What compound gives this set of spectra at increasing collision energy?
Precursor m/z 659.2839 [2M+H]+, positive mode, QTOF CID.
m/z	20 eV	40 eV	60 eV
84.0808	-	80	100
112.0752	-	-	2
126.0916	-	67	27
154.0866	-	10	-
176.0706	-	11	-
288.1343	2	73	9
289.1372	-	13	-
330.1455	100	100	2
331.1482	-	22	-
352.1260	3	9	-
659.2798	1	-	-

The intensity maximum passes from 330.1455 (C17H20N3O4+) at low energy to 84.0808 (C5H10N+) at high energy.
Fragment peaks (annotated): 330.1455 C17H20N3O4+; 288.1343 C15H18N3O3+; 126.0916 C7H12NO+; 84.0808 C5H10N+. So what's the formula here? C17H19N3O4. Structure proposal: CC(=O)N1CCC(C)(c2nc(-c3ccc4c(c3)OCCO4)no2)C1.
